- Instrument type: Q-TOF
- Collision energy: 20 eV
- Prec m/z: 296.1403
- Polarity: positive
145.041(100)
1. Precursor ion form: [M+H]+
2. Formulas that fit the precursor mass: C15H22NO3P (-2.4 ppm), C8H19FN7O2P (+2.8 ppm), C17H17N3O2 (+3.2 ppm), C9H21N5O4S (+5.4 ppm), C14H21N3O2S (-8.2 ppm); 22 CHNOPSFCl formulas within 10 ppm
3. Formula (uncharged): C17H17N3O2
4. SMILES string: COCCc1ccccc1NC(=O)c1cnn2ccccc12
5. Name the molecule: N-[2-(2-methoxyethyl)phenyl]pyrazolo[1,5-a]pyridine-3-carboxamide
